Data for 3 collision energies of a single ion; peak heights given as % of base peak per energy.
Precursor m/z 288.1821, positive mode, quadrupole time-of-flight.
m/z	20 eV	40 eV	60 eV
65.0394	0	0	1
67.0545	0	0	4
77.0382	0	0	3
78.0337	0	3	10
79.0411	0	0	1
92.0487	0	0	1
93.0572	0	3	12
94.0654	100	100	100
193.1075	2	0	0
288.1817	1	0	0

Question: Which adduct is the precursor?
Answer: [M+H]+
Question: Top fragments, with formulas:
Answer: 94.0654 C6H8N+, 93.0572 C6H7N+
Question: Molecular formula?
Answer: C15H21N5O
Question: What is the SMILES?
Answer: Cn1ccc(CNC2CCCN(c3ncc[nH]c3=O)C2)c1
